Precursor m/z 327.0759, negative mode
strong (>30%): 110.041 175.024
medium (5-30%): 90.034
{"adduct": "[M-H]-", "candidate_formulas": "C15H12F4N2O2 (-1.0 ppm), C7H16F4N4O4S (+1.0 ppm), C8H12F4N8S (-3.0 ppm), C16H8N8O (+3.3 ppm), C17H22Cl2S (+3.8 ppm); 43 CHNOPSFCl formulas within 5 ppm", "formula": "C15H12F4N2O2", "fragments": "110.041 C6H5FN-, 90.034 C6H4N-", "smiles": "COc1ccc(C(F)(F)F)cc1NC(=O)Nc1ccccc1F", "instrument": "Orbitrap ID-X", "collision_energy": "NCE 60"}
